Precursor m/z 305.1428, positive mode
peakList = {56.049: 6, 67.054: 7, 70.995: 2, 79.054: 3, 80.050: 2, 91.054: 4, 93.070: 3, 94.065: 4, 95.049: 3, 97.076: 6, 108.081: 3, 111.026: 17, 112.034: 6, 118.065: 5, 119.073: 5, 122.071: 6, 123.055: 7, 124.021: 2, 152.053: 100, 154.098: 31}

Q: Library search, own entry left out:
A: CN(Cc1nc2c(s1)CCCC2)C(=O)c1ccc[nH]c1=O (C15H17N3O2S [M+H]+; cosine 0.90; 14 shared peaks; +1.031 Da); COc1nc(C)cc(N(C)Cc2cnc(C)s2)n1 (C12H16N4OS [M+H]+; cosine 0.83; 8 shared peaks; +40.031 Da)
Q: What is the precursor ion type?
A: [M+H]+
Q: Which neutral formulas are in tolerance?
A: C15H20N4OS (-0.9 ppm), C14H24O5S (+3.5 ppm), C12H21FN4O2S (-4.6 ppm), C16H21N2O2P (+4.8 ppm); 17 CHNOPSFCl formulas within 5 ppm
Q: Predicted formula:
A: C15H20N4OS
Q: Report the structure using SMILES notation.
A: COc1nc(C)cc(N(C)Cc2nc3c(s2)CCCC3)n1
Q: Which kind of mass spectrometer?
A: Orbitrap ID-X
Q: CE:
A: 60% (normalized)
